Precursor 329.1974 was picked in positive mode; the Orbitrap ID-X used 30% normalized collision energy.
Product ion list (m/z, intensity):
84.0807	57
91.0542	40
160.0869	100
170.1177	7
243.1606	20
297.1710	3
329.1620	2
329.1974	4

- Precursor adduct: [M+H]+
- what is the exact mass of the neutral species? 328.1899
- State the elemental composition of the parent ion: C18H25N4O2+
- Determine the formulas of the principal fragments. 243.1606 C14H19N4+; 170.1177 C9H16NO2+; 160.0869 C9H10N3+; 91.0542 C7H7+; 84.0807 C5H10N+
- What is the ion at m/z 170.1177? C9H16NO2+
- Neutral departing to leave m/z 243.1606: C4H6O2
- Which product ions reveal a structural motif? 91.0542 = benzyl/tropylium, 84.0807 = tetrahydropyridinium (piperidine type)
- Which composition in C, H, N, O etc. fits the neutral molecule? C18H24N4O2
- How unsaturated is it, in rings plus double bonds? 9
- Substructures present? amide, methoxy, benzene ring, piperidine
- Structure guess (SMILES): COCCC(=O)N1CCCCC1c1nncn1Cc1ccccc1
- Assigned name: 1-[2-(4-BENZYL-4H-1,2,4-TRIAZOL-3-YL)PIPERIDIN-1-YL]-3-METHOXYPROPAN-1-ONE
